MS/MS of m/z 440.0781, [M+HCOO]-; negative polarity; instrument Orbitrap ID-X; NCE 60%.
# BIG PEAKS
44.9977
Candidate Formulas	C9H14F5N7O3S (0.0 ppm), C18H19Cl2N3O3 (-1.1 ppm), C13H15F6NO6 (-1.2 ppm); 86 CHNOPSFCl formulas within 5 ppm
Formula	C18H19Cl2N3O3
Groups	amide; alcohol; benzene ring; pyrrolidine; aryl chloride
Smiles	CCc1nnc(C2CC(O)CN2C(=O)C2CC2c2ccc(Cl)cc2Cl)o1
Name	(3R,5R)-1-[2-(2,4-dichlorophenyl)cyclopropanecarbonyl]-5-(5-ethyl-1,3,4-oxadiazol-2-yl)pyrrolidin-3-ol
